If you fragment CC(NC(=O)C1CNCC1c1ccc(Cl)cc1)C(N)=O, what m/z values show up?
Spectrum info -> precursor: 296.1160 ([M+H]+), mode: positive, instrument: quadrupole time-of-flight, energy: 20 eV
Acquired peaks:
• [89.0706,4] "C3H9N2O+"
• [101.0713,3] "C4H9N2O+"
• [163.0300,4]
• [179.0262,5] "C10H8ClO+"
• [208.0527,73] "C11H11ClNO+"
• [251.0948,100] "C13H16ClN2O+"
• [279.0893,32] "C14H16ClN2O2+"
• [296.1164,48] "C14H19ClN3O2+"
